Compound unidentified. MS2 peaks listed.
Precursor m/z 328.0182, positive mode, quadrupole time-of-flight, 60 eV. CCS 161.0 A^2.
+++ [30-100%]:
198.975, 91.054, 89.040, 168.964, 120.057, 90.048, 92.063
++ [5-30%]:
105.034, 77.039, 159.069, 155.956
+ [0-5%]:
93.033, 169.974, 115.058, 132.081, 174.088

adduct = [M+H]+
formula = C13H14BrNO4
name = 1-[2-(2-bromo-5-methoxyphenyl)acetamido]cyclopropane-1-carboxylic acid
smiles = COc1ccc(Br)c(CC(=O)NC2(C(=O)O)CC2)c1
